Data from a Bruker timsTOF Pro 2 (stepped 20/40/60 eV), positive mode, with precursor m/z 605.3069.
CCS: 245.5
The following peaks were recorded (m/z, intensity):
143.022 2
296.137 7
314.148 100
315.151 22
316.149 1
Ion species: [2M+Na]+
Exact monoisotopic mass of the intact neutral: 291.1583
Give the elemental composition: C15H21N3O3
Known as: 1-butanoyl-N-(4-hydroxypyridin-3-yl)piperidine-2-carboxamide
Structure, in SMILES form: CCCC(=O)N1CCCCC1C(=O)Nc1cnccc1O
